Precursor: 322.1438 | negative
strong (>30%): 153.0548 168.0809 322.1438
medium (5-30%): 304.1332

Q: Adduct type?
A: [M-H]-
Q: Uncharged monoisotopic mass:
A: 323.1521
Q: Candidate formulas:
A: C12H25N3O5S (-1.3 ppm), C10H19F2N7O3 (-2.1 ppm), C20H21NO3 (-3.3 ppm); 18 CHNOPSFCl formulas within 5 ppm
Q: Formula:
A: C20H21NO3
Q: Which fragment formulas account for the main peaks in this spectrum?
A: 304.1332 C20H18NO2-, 168.0809 C12H10N-, 153.0548 C8H9O3-
Q: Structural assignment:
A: O=C(O)C1CCCCC1C(=O)Nc1ccccc1-c1ccccc1
Q: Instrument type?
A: Orbitrap ID-X
Q: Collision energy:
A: 20% (normalized)
